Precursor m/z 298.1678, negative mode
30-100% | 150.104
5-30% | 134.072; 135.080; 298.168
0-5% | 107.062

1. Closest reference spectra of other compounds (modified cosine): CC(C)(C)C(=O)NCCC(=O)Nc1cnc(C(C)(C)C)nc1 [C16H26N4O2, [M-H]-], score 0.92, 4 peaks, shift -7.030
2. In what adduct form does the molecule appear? [M-H]-
3. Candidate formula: C16H21N5O
4. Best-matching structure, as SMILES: Cc1cccc(CNC(=O)Nc2cnc(C(C)(C)C)nc2)n1
5. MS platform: Bruker timsTOF Pro 2
6. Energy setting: 20/40/60 eV combined
7. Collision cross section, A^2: 185.6
